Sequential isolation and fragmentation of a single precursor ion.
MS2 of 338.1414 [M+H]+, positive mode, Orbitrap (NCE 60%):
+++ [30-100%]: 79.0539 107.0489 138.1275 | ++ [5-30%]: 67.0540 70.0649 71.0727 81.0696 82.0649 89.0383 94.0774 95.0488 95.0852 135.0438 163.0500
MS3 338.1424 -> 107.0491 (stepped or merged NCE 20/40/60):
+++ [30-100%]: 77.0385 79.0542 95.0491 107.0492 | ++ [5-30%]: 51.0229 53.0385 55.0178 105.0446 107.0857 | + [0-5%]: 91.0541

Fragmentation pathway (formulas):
C17H24NO4S+ -(C10H17NO3S)-> C7H7O+
FORMULA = C17H23NO4S
SMILES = O=C(O)Cc1cccc(S(=O)(=O)N2CCC(C3CCCC3)C2)c1
